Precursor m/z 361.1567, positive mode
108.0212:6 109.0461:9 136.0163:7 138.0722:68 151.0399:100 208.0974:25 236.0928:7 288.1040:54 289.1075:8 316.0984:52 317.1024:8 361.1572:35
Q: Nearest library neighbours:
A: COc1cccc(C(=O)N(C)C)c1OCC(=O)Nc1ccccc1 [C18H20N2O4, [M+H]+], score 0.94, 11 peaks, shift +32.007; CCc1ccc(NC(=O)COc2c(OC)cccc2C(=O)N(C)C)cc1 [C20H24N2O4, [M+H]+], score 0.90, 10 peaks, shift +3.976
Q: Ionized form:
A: [M+H]+
Q: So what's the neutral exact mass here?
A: 360.1485
Q: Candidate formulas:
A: C16H22F2N2O5 (-0.7 ppm), C22H20F4 (-1.9 ppm), C19H21FN2O4 (+2.5 ppm), C15H23F2N4O2P (-9.0 ppm); 86 CHNOPSFCl formulas within 10 ppm
Q: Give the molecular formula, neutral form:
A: C19H21FN2O4
Q: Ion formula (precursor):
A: C19H22FN2O4+
Q: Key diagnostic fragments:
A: 109.0461 = fluorobenzyl
Q: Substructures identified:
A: amide; methoxy; benzene ring; aryl fluoride
Q: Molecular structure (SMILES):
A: COc1cccc(C(=O)N(C)C)c1OCC(=O)Nc1ccc(C)c(F)c1
Q: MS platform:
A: Bruker timsTOF Pro 2
Q: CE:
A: 20/40/60 eV combined
Q: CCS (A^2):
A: 186.1
